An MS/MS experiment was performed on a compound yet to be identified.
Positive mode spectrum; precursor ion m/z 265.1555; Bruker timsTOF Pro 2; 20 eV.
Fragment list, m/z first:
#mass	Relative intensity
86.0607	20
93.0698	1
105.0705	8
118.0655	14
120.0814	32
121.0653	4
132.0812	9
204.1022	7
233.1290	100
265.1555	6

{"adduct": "[M+H]+", "formula": "C14H20N2O3", "rdbe": "6", "smiles": "COCc1ccccc1CNC(=O)C1CNCCO1", "name": "N-{[2-(methoxymethyl)phenyl]methyl}morpholine-2-carboxamide"}
